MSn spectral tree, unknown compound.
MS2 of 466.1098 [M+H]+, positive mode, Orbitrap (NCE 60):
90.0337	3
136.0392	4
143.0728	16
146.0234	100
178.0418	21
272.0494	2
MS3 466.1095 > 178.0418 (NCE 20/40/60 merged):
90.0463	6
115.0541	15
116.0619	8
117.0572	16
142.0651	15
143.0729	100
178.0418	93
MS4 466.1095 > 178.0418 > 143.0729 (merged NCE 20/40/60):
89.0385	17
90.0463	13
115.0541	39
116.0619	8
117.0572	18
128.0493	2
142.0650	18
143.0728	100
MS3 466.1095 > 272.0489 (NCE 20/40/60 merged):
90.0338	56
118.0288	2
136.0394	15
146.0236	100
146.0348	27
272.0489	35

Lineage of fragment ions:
C23H21ClN5O2S+ -(C13H12N4O2S)-> C10H9ClN+ -(Cl)-> C10H9N+
C23H21ClN5O2S+ -(C10H11ClN2)-> C13H10N3O2S+
State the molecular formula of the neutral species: C23H20ClN5O2S
Suggested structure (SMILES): O=C(NCCc1c[nH]c2ccc(Cl)cc12)c1cccc(NC(=O)c2nnc(C3CC3)s2)c1
Compound: N-(3-{[2-(5-CHLORO-1H-INDOL-3-YL)ETHYL]CARBAMOYL}PHENYL)-5-CYCLOPROPYL-1,3,4-THIADIAZOLE-2-CARBOXAMIDE
